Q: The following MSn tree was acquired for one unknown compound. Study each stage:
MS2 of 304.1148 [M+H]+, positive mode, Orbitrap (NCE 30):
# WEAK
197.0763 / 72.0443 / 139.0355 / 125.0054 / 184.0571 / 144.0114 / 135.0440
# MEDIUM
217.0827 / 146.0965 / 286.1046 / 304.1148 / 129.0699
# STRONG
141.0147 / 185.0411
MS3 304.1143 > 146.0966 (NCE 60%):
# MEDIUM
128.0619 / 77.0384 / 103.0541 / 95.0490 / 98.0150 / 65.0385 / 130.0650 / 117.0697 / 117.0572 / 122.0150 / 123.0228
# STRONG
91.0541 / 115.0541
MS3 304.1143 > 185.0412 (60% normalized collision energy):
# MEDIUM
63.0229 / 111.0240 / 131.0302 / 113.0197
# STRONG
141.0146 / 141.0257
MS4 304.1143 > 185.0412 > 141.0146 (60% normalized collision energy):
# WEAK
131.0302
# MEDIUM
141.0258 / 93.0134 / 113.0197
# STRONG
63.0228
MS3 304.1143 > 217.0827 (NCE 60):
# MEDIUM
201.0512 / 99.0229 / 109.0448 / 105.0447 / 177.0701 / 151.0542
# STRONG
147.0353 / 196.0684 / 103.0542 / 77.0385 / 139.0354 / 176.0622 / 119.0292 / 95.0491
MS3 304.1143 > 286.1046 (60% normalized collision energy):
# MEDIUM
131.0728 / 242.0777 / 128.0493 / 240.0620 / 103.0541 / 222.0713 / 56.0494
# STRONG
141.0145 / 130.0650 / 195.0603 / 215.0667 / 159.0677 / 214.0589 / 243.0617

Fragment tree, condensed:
C17H16F2NO2+ -(C7H4F2O2)-> C10H12N+
C17H16F2NO2+ -(C8H9N)-> C9H7F2O2+ -(C2H4O)-> C7H3F2O+
C17H16F2NO2+ -(H2O)-> C17H14F2NO+
{"formula": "C17H15F2NO2", "smiles": "O=C(c1c(F)cccc1F)N1CCOC(c2ccccc2)C1"}
